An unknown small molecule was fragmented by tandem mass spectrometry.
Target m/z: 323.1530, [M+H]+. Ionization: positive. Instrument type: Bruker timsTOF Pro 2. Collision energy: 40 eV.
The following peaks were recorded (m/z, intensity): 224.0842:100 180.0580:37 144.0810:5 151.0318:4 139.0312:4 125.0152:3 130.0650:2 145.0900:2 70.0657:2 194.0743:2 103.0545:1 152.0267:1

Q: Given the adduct [M+H]+, what is the neutral mass? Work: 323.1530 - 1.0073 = 322.1457 Da.
Taking C17H23ClN2O2 from the 40 candidates at 10 ppm (+2.8 ppm error, RDBE 7).
Working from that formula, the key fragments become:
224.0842 C12H15ClNO+, loss of C5H9NO
180.0580 C10H11ClN+, loss of C7H13NO2
151.0318 C9H8Cl+, loss of C8H16N2O2
144.0810 C10H10N+, loss of C7H14ClNO2
139.0312 C8H8Cl+, loss of C9H16N2O2
Candidate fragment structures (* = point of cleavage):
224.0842 *C(C)N1CCOC(c2ccccc2Cl)C1
139.0312 *CC(*)c1ccccc1Cl
Answer: C17H23ClN2O2, CC(C(=O)N1CCCC1)N1CCOC(c2ccccc2Cl)C1
